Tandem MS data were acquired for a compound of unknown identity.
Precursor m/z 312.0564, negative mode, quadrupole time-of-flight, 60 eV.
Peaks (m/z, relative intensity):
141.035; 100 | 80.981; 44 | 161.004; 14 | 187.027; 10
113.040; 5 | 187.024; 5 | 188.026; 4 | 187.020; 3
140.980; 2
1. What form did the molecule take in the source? [M-H]-
2. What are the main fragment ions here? 187.024 C11H7OS-; 80.981 C4HS-
3. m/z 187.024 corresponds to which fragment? C11H7OS-
4. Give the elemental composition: C14H11N5O2S
5. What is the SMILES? O=C(NCc1nnn[nH]1)c1cc2c(s1)-c1ccccc1OC2
